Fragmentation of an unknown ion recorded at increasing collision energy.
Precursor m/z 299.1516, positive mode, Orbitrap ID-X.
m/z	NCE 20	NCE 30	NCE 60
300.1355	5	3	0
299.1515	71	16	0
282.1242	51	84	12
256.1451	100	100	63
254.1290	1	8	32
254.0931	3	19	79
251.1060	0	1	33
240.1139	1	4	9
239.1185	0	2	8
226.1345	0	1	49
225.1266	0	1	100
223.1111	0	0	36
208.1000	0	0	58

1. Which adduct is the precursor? [M+H]+
2. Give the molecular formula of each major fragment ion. 282.1242 C16H16N3O2+; 256.1451 C15H18N3O+; 254.1290 C15H16N3O+; 254.0931 C14H12N3O2+; 251.1060 C15H13N3O+; 226.1345 C14H16N3+; 208.1000 C14H12N2+
3. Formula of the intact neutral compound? C16H18N4O2
4. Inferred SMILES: COCc1cncc(-c2cnc3c(c2)CCCN3C(N)=O)c1
5. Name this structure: 6-)5-(methoxymethyl)pyridin-3-yl(-3,4-dihydro-2H-1,8-naphthyridine-1-carboxamide
